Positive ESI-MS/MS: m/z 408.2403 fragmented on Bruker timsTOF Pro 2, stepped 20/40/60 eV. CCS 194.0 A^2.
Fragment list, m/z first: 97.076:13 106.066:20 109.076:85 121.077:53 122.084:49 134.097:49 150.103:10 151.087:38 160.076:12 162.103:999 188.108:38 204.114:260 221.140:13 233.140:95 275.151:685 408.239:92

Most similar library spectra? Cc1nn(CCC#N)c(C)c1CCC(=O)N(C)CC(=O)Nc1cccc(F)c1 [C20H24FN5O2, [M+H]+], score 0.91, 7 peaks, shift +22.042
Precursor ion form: [M+H]+
Formula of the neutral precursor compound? C23H29N5O2
Any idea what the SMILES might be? Cc1nn(CCC#N)c(C)c1CCC(=O)NCCC(=O)N1CCCc2ccccc21
